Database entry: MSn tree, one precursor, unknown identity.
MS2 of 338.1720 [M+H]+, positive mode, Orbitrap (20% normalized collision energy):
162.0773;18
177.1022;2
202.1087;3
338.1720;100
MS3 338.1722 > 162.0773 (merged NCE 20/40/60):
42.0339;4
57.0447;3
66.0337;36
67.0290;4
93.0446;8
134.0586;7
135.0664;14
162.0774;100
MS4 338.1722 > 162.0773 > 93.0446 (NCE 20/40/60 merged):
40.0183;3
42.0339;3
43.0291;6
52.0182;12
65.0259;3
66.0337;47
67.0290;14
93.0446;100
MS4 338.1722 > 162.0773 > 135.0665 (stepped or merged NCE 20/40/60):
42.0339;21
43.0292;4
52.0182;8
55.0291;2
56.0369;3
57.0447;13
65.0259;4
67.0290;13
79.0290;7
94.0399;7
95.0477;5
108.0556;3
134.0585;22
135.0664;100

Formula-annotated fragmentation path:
C17H20N7O+ -(C10H12N2O)-> C7H8N5+ -(C2H3N3)-> C5H5N2+
C17H20N7O+ -(C10H12N2O)-> C7H8N5+ -(CHN)-> C6H7N4+
1. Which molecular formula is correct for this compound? C17H19N7O
2. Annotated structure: Cc1nnc2ccc(N3CC(Cn4nc5c(cc4=O)CCC5)C3)nn12
